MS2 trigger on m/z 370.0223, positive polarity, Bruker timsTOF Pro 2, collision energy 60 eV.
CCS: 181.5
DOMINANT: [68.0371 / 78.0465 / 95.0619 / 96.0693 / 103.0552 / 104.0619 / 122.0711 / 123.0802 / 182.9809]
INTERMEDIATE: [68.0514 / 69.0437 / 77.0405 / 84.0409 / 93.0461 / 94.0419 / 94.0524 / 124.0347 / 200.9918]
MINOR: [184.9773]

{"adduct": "[M+H]+", "formula": "C14H16BrN3O2S", "smiles": "Cc1cc(S(=O)(=O)N2CCCc3n[nH]cc32)c(C)cc1Br", "name": "4-(4-bromo-2,5-dimethylbenzenesulfonyl)-2H,4H,5H,6H,7H-pyrazolo[4,3-b]pyridine"}
